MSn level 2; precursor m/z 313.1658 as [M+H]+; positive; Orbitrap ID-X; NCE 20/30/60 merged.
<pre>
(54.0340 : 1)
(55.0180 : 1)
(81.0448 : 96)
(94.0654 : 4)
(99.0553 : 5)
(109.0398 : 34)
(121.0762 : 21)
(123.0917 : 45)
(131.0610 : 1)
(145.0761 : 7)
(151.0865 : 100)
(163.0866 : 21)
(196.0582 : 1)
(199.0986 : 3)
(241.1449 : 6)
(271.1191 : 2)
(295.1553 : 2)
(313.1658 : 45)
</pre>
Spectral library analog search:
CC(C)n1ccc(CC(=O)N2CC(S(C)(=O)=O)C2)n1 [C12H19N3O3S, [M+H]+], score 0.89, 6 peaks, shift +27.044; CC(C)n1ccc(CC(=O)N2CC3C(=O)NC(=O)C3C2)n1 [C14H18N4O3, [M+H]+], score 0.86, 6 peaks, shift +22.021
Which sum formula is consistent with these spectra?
C17H20N4O2
Determine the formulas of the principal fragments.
151.0865 C8H11N2O+; 123.0917 C7H11N2+; 121.0762 C7H9N2+; 109.0398 C5H5N2O+; 81.0448 C4H5N2+
Structure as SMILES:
c12ccccc1N(C(=O)Cc1ccn(C(C)C)n1)CCC(=O)N2
